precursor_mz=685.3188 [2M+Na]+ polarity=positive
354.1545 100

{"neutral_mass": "331.1644", "formula": "C16H21N5O3", "instrument": "Bruker timsTOF Pro 2", "collision_energy": "40 eV", "ccs": "237.8"}
